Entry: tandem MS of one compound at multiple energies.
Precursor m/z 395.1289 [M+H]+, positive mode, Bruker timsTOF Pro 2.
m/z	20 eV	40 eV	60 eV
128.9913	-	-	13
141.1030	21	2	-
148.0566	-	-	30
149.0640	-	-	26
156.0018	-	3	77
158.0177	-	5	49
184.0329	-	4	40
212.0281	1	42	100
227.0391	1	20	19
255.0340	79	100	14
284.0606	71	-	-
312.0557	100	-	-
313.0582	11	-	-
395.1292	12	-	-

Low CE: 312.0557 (C13H12ClFN3O3+) most intense. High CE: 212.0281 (C10H8ClFNO+) most intense.
Q: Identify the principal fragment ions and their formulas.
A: 312.0557 C13H12ClFN3O3+; 284.0606 C12H12ClFN3O2+; 255.0340 C11H9ClFN2O2+; 227.0391 C10H9ClFN2O+; 212.0281 C10H8ClFNO+; 184.0329 C9H8ClFN+; 158.0177 C7H6ClFN+; 156.0018 C7H4ClFN+
Q: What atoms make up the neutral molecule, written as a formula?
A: C18H20ClFN4O3
Q: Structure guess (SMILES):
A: O=C1CN(C(=O)NC2CCN(c3ccc(F)c(Cl)c3)C2=O)CN1CC1CC1
Q: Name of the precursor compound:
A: N-[1-(3-chloro-4-fluorophenyl)-2-oxopyrrolidin-3-yl]-3-(cyclopropylmethyl)-4-oxoimidazolidine-1-carboxamide
